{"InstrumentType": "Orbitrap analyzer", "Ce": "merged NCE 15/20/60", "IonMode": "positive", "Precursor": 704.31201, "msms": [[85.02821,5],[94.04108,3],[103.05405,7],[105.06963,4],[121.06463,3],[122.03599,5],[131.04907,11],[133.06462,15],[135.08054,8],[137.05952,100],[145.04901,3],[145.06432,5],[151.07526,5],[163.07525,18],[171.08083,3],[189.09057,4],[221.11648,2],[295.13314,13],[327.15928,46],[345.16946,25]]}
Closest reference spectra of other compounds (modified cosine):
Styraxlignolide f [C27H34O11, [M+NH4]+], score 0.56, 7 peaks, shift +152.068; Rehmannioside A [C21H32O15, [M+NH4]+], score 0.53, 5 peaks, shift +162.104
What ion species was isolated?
[M+NH4]+
Which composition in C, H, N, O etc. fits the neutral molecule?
C32H46O16
Assign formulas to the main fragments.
345.16946 C20H25O5+, 327.15928 C20H23O4+, 295.13314 C19H19O3+, 163.07525 C10H11O2+, 137.05952 C8H9O2+, 135.08054 C9H11O+, 133.06462 C9H9O+, 131.04907 C9H7O+
Which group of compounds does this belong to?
Lignan glycosides
Which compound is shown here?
Secoisolariciresinol diglucoside
What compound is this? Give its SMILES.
COc1cc(CC(COC2OC(CO)C(O)C(O)C2O)C(COC2OC(CO)C(O)C(O)C2O)Cc2ccc(O)c(OC)c2)ccc1O
Taxonomic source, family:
Linaceae
